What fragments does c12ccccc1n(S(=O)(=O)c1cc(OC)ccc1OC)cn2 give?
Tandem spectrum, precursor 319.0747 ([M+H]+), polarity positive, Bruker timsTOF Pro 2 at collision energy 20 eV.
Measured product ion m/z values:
> 30 %: 109.065 [C7H9O+], 137.060 [C8H9O2+], 201.022 [C8H9O4S+], 319.075 [C15H15N2O4S+]
5–30 %: 107.049 [C7H7O+], 153.055
≤ 5 %: 77.039 [C6H5+], 94.042 [C6H6O+], 105.034 [C7H5O+], 125.060 [C7H9O2+], 135.052, 203.019
